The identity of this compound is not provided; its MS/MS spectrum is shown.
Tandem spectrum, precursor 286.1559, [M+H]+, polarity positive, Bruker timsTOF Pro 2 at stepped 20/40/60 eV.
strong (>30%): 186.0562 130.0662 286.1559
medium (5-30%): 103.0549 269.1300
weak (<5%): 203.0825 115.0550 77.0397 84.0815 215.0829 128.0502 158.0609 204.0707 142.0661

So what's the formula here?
C16H19N3O2
SMILES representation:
Cc1c(C(=O)N2CCC(N)CC2)c(O)nc2ccccc12
